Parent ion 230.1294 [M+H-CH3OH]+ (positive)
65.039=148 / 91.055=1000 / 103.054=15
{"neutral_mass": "261.1477", "candidate_formulas": "C14H19N3O2 (+2.3 ppm), C13H24ClNO2 (-4.7 ppm), C9H19F4N3O (+7.3 ppm); 8 CHNOPSFCl formulas within 10 ppm", "formula": "C14H19N3O2", "precursor_ion": "C13H16N3O+", "fragments": "91.055 C7H7+", "diagnostic_ions": "91.055 = benzyl/tropylium", "smiles": "COCc1ccc(CNc2nnc(C(C)C)o2)cc1", "instrument": "Bruker timsTOF Pro 2", "collision_energy": "60 eV", "ccs": "155.5"}
